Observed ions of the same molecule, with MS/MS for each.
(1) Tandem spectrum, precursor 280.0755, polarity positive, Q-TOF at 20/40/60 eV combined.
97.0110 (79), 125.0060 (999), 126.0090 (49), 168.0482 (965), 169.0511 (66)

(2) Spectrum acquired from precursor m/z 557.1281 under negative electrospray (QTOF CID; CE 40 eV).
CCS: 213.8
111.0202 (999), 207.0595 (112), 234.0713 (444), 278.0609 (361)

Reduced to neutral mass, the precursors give 279.0682 from 280.0755 as [M+H]+, 279.0677 from 557.1281 as [2M-H]-.
{"formula": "C12H13N3O3S", "fragments": "from the [M+H]+ precursor, 168.0482 C8H10NOS+; 125.0060 C6H5OS+; 97.0110 C5H5S+", "smiles": "Cc1csc(C(=O)NCCn2cnc(C(=O)O)c2)c1"}
